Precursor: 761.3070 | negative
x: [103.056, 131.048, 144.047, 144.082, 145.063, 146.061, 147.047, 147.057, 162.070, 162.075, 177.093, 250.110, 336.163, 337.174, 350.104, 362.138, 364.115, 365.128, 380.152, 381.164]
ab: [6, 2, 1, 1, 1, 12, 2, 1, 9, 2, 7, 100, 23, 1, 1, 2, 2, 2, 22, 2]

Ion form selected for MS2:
[2M-H]-
Which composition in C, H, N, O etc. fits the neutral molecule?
C22H23NO5
Fragmentation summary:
380.152 C22H22NO5-; 336.163 C21H22NO3-; 250.110 C13H16NO4-; 177.093 C11H13O2-; 162.070 C10H10O2-; 146.061 C9H8NO-; 103.056 C8H7-
Identity:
2-(2-{bicyclo[4.2.0]octa-1,3,5-triene-7-carbonyl}-6,7-dimethoxy-1,2,3,4-tetrahydroisoquinolin-1-yl)acetic acid
Enter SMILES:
COc1cc2c(cc1OC)C(CC(=O)O)N(C(=O)C1Cc3ccccc31)CC2
Instrument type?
Bruker timsTOF Pro 2
Which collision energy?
60 eV
CCS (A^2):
273.7
